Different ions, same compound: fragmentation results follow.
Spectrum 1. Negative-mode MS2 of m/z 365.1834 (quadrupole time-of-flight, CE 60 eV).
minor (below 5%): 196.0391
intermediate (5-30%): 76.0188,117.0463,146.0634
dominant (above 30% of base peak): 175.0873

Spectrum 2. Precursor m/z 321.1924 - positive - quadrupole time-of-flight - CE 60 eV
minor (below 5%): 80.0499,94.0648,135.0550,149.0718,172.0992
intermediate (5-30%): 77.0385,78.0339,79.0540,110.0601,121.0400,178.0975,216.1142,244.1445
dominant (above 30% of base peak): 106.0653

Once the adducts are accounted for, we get 320.1852 from 365.1834 as [M+HCOO]-; 320.1851 from 321.1924 as [M+H]+.
- Composition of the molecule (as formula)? C16H24N4O3
- Annotate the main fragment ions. from the [M+HCOO]- precursor, 175.0873 C10H11N2O-, 117.0463 C7H5N2-, 76.0188 C5H2N-
- Proposed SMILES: CCNC(=O)c1ccc(N2CCCC(O)(CC(=O)NC)C2)nc1
